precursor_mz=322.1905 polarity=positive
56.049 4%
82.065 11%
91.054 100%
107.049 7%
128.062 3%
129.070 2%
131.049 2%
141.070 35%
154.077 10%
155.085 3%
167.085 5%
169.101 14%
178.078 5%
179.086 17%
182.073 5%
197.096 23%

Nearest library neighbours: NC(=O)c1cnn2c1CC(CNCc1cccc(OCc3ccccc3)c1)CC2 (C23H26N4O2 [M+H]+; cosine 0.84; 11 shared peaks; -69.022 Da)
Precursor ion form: [M+H]+
Which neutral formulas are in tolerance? C10H21F2N9O (-1.5 ppm), C13H20FN9 (+2.0 ppm), C20H23N3O (-2.8 ppm), C12H25ClFN7 (-3.7 ppm), C13H28N3O4P (+4.6 ppm); 9 CHNOPSFCl formulas within 5 ppm
What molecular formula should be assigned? C20H23N3O
Annotate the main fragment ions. 197.096 C14H13O+; 179.086 C14H11+; 169.101 C13H13+; 154.077 C12H10+; 91.054 C7H7+
Give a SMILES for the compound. c1ccc(COc2cccc(CNCCCn3ccnc3)c2)cc1
Instrument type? Orbitrap ID-X
Collision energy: 60% (normalized)
